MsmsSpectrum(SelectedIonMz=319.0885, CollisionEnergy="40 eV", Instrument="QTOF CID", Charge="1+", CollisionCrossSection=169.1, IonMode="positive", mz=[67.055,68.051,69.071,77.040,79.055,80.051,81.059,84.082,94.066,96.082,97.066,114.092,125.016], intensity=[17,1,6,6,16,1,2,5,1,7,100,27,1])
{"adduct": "[M+H]+", "formula": "C13H19ClN2O3S", "smiles": "Cc1cccc(Cl)c1S(=O)(=O)NC1(CN)CCOCC1"}
